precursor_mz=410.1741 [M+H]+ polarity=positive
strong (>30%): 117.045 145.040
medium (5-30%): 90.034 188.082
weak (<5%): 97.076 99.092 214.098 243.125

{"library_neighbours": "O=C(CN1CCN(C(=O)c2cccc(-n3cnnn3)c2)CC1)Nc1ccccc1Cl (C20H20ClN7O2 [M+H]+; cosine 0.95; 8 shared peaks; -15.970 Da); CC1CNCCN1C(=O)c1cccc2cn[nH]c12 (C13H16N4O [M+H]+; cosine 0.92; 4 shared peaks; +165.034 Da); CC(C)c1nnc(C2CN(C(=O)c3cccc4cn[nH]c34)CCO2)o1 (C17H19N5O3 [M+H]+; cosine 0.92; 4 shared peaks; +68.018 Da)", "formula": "C20H20FN7O2", "fragments": "188.082 C10H10N3O+; 117.045 C7H5N2+; 99.092 C5H11N2+; 90.034 C6H4N+", "groups": "amide; tertiary amine; benzene ring; piperazine; aryl fluoride", "smiles": "O=C(CN1CCN(C(=O)c2cccc(-n3cnnn3)c2)CC1)Nc1cccc(F)c1", "name": "N-(3-fluorophenyl)-2-{4-[3-(1H-1,2,3,4-tetrazol-1-yl)benzoyl]piperazin-1-yl}acetamide", "instrument": "Bruker timsTOF Pro 2", "collision_energy": "40 eV", "ccs": "206.3"}
